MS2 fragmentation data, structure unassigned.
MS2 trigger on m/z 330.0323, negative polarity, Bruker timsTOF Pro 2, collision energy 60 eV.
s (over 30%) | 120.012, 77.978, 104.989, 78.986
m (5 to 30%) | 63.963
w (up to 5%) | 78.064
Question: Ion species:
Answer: [M-H]-
Question: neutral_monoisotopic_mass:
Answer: 331.0394
Question: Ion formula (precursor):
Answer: C12H13ClN3O4S-
Question: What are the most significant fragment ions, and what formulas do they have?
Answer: 120.012 C3H6NO2S-, 104.989 C2H3NO2S-, 77.978 CH2O2S-
Question: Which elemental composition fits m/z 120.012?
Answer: C3H6NO2S-
Question: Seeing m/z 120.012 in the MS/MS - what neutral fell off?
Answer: C9H7ClN2O2
Question: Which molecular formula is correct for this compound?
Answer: C12H14ClN3O4S
Question: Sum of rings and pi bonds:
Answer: 7
Question: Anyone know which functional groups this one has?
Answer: methoxy; sulfonamide; benzene ring; aryl chloride
Question: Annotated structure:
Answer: c1ccc(Cl)c(OC)c1-c1noc(C(C)NS(C)(=O)=O)n1
